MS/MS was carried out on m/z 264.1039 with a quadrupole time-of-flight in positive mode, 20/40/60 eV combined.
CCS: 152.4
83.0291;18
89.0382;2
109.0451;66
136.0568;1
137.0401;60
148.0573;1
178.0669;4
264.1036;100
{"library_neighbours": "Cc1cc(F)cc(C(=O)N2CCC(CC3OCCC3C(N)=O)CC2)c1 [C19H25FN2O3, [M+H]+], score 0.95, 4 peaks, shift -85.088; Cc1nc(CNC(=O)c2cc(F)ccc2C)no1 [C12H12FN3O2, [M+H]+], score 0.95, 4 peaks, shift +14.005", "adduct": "[M+H-CH3OH]+", "formula": "C15H18FNO4", "smiles": "COCC1(C(=O)O)CCCN1C(=O)c1cccc(F)c1C"}
